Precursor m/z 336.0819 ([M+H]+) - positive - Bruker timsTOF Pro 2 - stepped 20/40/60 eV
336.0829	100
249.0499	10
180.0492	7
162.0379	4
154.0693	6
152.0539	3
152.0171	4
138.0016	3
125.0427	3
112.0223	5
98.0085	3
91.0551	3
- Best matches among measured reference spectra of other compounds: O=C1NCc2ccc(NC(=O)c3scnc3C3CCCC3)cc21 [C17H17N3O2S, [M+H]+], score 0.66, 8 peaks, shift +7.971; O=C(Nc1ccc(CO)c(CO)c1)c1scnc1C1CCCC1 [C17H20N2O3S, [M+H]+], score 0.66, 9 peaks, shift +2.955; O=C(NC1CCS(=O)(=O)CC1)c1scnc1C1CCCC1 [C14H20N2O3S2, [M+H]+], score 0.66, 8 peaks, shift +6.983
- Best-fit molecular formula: C15H14FN3O3S
- Which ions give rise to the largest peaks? 249.0499 C12H10FN2OS+
- Anyone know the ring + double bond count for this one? 10
- Substructures: amide, nitro, benzene ring, thiazole, aryl fluoride
- Canonical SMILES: O=C(Nc1cc([N+](=O)[O-])ccc1F)c1scnc1C1CCCC1
